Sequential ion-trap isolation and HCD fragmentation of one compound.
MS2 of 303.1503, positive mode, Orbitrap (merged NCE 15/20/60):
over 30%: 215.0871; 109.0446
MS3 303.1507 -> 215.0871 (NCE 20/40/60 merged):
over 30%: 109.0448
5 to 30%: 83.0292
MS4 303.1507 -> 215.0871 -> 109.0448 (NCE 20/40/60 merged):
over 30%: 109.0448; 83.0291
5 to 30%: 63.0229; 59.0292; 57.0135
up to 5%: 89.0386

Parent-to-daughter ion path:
C17H20FN2O2+ -(C3H8N2O)-> C14H12FO+ -(C7H6O)-> C7H6F+
ADDUCT: [M+H]+
FORMULA: C17H19FN2O2
SMILES: CC(NCc1ccc(OCc2ccccc2F)cc1)C(N)=O
NAME: Priralfinamide
